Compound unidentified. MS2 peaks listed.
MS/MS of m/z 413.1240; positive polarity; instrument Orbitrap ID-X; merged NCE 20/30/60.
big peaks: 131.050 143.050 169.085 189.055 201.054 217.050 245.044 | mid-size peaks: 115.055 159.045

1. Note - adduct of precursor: [M+H]+
2. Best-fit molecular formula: C22H20O8
3. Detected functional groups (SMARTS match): lactone; ketone; methoxy; benzene ring
4. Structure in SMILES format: COc1cc(C2c3cc4c(cc3C(=O)C3COC(=O)C32)OCO4)cc(OC)c1OC
5. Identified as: Podophyllotoxone
6. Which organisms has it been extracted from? Sinopodophyllum hexandrum, Podophyllum peltatum and others
